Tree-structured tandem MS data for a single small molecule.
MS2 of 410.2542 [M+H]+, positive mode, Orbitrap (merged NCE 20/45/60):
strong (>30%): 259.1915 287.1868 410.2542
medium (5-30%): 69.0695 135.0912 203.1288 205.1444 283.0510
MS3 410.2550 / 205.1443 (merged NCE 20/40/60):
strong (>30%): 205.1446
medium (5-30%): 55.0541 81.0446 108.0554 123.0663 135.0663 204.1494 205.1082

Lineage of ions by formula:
C23H32N5O2+, minus C12H15NO2 gives C11H17N4+
Proposed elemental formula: C23H31N5O2. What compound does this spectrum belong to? 1-[2-(AZEPAN-1-YL)PYRIMIDIN-5-YL]-N-(2-METHOXYPHENYL)PIPERIDINE-4-CARBOXAMIDE. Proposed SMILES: COc1ccccc1NC(=O)C1CCN(c2cnc(N3CCCCCC3)nc2)CC1.
